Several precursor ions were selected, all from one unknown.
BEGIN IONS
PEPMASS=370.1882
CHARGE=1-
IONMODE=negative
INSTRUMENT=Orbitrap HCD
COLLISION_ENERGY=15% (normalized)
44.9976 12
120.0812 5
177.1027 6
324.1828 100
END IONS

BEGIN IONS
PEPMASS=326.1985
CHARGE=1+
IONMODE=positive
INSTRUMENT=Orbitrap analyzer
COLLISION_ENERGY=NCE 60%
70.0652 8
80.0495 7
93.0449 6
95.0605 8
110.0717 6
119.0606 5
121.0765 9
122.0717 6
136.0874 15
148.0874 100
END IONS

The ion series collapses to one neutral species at 325.1900 from 370.1882 as [M+HCOO]-, 325.1912 from 326.1985 as [M+H]+.
1. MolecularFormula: C18H23N5O
2. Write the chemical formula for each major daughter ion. from the [M+HCOO]- precursor, 324.1828 C18H22N5O-; 177.1027 C10H13N2O-; 120.0812 C8H10N-
3. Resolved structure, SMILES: Cc1cc(C)cc(NC(=O)N(C)C2CN(c3ccc(C)nn3)C2)c1
